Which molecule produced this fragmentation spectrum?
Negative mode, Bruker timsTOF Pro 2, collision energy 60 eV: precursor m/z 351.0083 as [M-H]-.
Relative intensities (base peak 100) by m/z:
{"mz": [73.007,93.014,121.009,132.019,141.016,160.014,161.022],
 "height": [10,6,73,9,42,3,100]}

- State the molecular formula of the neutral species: C12H11F3N2O3S2
- Tentative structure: c1cc(O)c(S(=O)(=O)NCc2nc(C)cs2)cc1C(F)(F)F
